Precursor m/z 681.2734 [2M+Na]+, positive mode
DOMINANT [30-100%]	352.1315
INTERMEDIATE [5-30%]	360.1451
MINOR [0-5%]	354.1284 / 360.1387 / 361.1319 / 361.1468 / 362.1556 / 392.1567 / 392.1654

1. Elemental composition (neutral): C19H20FNO3
2. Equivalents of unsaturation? 10
3. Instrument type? Bruker timsTOF Pro 2
4. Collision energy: 20 eV
5. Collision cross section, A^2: 269.8
